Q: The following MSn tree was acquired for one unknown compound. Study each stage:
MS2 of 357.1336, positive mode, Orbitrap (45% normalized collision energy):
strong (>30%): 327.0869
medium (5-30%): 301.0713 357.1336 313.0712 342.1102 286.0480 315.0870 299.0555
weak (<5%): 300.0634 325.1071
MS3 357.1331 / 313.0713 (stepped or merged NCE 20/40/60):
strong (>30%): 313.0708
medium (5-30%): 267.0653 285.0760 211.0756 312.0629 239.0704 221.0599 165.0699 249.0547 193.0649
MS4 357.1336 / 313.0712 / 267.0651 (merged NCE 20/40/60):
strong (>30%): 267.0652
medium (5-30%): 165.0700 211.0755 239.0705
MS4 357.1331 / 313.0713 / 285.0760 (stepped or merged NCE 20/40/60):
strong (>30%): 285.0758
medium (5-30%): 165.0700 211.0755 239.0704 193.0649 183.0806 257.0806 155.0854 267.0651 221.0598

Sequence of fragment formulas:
C20H21O6+, minus C3H8 gives C17H13O6+, minus CH2O2 gives C16H11O4+
C20H21O6+, minus C3H8 gives C17H13O6+, minus CO gives C16H13O5+
1. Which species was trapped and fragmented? [M+H]+
2. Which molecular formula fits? C20H20O6
3. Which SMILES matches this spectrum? COC1=C(O)c2c(O)c3c(c4c(C)cc(O)c(c24)C1=O)OC(C)C3(C)C
4. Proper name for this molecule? (+/-)-Deoxyherqueinone
